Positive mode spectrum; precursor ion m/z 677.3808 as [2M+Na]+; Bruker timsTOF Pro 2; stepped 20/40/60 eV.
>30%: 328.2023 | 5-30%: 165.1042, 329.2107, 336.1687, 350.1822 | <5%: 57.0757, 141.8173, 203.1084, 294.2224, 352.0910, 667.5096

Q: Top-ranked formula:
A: C19H25N3O2
Q: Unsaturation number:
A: 9
Q: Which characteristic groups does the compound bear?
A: amide; benzene ring; pyrazole
Q: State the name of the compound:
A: N-[(2R,3S)-2-(1-methyl-1H-pyrazol-4-yl)oxan-3-yl]-3-phenylbutanamide
Q: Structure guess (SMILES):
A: CC(CC(=O)NC1CCCOC1c1cnn(C)c1)c1ccccc1
